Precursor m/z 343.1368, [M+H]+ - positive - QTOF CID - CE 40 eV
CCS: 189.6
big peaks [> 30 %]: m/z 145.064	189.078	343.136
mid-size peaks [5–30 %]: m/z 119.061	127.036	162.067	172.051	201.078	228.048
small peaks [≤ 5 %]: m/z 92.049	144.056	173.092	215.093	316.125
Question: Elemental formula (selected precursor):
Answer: C18H17F2N4O+
Question: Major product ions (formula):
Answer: 201.078 C10H9N4O+, 189.078 C9H9N4O+, 172.051 C9H6N3O+, 145.064 C10H9O+, 127.036 C7H5F2+
Question: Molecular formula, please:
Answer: C18H16F2N4O
Question: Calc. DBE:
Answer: 12
Question: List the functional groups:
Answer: amide, benzene ring, aryl fluoride
Question: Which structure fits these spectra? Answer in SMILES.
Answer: CC(Cc1c(F)cccc1F)NC(=O)c1cccc(-n2cncn2)c1
